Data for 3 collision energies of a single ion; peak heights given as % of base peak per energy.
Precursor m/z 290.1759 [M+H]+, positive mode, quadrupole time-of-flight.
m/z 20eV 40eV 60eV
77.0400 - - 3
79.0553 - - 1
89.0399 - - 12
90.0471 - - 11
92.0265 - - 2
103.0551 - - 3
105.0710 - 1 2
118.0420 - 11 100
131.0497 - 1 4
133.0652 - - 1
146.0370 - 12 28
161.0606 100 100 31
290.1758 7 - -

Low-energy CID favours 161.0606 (C10H9O2+), whereas high-energy CID favours 118.0420 (C8H6O+).
Product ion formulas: 161.0606 C10H9O2+; 146.0370 C9H6O2+; 118.0420 C8H6O+; 90.0471 C7H6+; 89.0399 C7H5+. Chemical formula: C17H23NO3. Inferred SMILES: COc1ccc2oc(CN3CCCC(CCO)C3)cc2c1.
